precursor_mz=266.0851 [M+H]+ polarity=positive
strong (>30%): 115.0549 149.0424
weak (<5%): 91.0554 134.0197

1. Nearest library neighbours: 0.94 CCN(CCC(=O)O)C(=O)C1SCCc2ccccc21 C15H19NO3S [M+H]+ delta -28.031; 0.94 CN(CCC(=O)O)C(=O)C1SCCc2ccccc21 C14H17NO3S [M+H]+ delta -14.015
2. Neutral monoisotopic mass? 265.0773
3. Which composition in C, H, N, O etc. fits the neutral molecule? C13H15NO3S
4. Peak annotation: 149.0424 C9H9S+; 115.0549 C9H7+; 91.0554 C7H7+
5. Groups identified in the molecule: carboxylic acid; amide; thioether; benzene ring
6. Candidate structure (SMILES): CC(NC(=O)C1SCCc2ccccc21)C(=O)O
7. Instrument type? Bruker timsTOF Pro 2
8. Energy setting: 40 eV
9. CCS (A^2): 155.0
